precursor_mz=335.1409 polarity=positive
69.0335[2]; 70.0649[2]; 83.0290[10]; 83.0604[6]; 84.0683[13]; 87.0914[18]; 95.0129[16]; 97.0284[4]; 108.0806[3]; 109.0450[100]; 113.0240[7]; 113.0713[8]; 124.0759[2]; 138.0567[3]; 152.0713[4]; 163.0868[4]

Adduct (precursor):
[M+H]+
Molecular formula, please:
C17H19FN2O4
Exercise: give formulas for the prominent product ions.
109.0450 C7H6F+, 95.0129 C5H3O2+, 87.0914 C4H11N2+
Which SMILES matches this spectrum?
O=C(Cc1ccccc1F)N1CCN(C(=O)C2(C(=O)O)CC2)CC1
Proposed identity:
1-{4-[2-(2-fluorophenyl)acetyl]piperazine-1-carbonyl}cyclopropane-1-carboxylic acid
Which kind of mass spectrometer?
Bruker timsTOF Pro 2
Collision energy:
60 eV
CCS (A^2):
174.8
